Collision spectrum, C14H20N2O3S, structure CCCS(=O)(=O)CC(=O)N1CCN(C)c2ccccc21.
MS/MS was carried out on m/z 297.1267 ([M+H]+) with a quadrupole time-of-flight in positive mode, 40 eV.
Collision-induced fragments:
118.065:2 119.061:4 133.077:38 134.084:22 147.092:21 148.100:100 161.108:5 162.116:2 173.106:3 175.087:10 189.102:18 190.110:30
